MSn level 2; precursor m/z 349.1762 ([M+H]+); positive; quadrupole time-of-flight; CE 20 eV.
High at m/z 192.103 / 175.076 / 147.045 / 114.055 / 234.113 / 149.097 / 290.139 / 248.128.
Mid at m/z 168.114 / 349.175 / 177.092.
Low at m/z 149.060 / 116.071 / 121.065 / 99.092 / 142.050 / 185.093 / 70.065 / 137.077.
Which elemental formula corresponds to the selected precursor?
C18H25N2O5+
m/z 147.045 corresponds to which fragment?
C9H7O2+
Which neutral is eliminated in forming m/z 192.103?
C7H11NO3
Proposed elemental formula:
C18H24N2O5
Structural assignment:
CCOc1ccccc1C(CC(=O)N1CCCC1C(=O)O)NC(C)=O
